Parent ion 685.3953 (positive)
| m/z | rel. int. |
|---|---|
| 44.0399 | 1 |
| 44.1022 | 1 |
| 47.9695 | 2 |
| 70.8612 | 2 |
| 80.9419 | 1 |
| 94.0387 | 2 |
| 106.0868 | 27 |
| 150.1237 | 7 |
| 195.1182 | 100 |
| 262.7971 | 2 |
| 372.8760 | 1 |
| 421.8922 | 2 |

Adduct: [2M+H]+
Formula: C20H26N2O3
Smiles: C(O)(CNC(=O)NC(c1ccccc1C)c1ccccc1C)COC
Instrument: Bruker timsTOF Pro 2
Collision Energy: 60 eV
Ccs: 256.7
